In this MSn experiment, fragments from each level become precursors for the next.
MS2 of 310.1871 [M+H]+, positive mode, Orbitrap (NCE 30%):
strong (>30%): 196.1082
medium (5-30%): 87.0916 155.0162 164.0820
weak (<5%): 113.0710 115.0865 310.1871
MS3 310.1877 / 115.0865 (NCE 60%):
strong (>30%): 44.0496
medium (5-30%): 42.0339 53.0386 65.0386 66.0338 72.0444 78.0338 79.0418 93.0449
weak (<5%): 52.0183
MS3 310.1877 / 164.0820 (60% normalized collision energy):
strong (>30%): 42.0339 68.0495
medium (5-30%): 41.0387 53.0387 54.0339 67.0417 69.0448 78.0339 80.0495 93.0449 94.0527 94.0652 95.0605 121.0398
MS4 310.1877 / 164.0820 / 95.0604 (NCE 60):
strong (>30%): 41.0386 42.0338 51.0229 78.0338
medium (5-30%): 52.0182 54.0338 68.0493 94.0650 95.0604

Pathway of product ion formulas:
C14H24N5O3+, minus C9H13N3O2 gives C5H11N2O+
C14H24N5O3+, minus C6H14N2O2 gives C8H10N3O+, minus C3H3NO gives C5H7N2+
1. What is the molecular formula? C14H23N5O3
2. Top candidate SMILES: COCCn1nc(C)c(NC(=O)N2CCNC(=O)C2C)c1C
